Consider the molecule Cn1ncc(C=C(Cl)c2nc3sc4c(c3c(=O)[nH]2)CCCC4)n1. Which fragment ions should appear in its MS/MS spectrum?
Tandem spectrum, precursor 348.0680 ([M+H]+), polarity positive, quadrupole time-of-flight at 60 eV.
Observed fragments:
# INTENSE, >30%
180.048,152.018,135.027,133.052,125.043,118.066,97.011,91.055
CCS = 180.5
